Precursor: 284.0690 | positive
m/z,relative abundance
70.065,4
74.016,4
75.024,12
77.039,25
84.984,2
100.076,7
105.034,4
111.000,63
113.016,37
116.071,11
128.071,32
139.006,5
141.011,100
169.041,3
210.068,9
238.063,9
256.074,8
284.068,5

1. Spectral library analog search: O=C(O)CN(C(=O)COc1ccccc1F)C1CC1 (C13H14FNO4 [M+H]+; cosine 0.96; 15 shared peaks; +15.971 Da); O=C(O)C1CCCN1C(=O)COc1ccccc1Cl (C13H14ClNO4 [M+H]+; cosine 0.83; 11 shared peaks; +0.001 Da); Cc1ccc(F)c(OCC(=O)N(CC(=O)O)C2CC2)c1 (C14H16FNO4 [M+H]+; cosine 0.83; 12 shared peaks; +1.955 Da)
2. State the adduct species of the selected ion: [M+H]+
3. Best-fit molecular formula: C13H14ClNO4
4. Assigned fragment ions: 141.011 C7H6ClO+, 113.016 C6H6Cl+, 111.000 C6H4Cl+
5. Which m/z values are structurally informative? 77.039 = phenyl
6. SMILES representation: O=C(O)CN(C(=O)COc1ccccc1Cl)C1CC1
7. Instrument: Bruker timsTOF Pro 2
8. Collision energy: 20/40/60 eV combined
9. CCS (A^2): 159.4
